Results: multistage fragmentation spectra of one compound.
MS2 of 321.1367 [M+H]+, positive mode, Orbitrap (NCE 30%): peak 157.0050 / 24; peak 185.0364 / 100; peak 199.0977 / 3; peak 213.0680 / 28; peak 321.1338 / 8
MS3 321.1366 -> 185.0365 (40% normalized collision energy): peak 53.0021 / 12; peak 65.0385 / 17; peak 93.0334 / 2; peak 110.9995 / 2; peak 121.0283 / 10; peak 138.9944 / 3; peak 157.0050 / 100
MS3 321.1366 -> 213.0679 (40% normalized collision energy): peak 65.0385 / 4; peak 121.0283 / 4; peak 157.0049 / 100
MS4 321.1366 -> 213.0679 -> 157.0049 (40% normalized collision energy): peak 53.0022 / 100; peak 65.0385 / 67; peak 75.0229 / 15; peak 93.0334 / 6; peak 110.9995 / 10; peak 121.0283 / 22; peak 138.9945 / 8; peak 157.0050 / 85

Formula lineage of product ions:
C17H22ClN2O2+ -(C8H12N2)-> C9H10ClO2+
C17H22ClN2O2+ -(C6H8N2)-> C11H14ClO2+ -(C4H8)-> C7H6ClO2+
- Candidate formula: C17H21ClN2O2
- Candidate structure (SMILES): Clc1cc(CNCc2ccccn2)cc(OCC)c1OCC
